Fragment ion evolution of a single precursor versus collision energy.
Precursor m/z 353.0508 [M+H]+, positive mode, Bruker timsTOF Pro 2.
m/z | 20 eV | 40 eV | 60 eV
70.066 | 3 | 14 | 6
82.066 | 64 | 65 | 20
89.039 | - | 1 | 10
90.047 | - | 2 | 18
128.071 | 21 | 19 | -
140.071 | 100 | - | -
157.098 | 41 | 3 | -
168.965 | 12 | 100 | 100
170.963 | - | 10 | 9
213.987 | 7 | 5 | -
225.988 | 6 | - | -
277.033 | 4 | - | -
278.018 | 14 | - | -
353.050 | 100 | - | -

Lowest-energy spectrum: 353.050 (C15H18BrN2O3+) on top. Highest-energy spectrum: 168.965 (C7H6Br+) on top.
{"formula": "C15H17BrN2O3", "smiles": "O=C1COC2(CCN(C(=O)Cc3ccccc3Br)CC2)N1"}
